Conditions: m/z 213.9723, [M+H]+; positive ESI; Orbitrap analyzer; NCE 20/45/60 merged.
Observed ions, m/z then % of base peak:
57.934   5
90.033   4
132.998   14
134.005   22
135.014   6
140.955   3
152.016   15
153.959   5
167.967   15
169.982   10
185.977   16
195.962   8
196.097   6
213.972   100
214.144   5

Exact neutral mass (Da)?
212.9651
Neutral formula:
C8H4ClNO2S
From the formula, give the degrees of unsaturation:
7
Annotated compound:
5-chlorothieno[2,3-b]pyridine-3-carboxylic acid
Report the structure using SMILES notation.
O=C(O)c1csc2ncc(Cl)cc12
